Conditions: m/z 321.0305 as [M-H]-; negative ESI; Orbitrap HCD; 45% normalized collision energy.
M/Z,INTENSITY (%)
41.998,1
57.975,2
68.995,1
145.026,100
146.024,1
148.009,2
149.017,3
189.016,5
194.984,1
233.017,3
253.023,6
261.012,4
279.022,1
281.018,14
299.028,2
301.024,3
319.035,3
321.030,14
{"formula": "C15H9F3N2OS", "groups": "amide, benzene ring, thiazole, trifluoromethyl", "smiles": "O=C(Nc1nc2ccccc2s1)c1ccccc1C(F)(F)F", "name": "N-(1,3-benzothiazol-2-yl)-2-(trifluoromethyl)benzamide"}
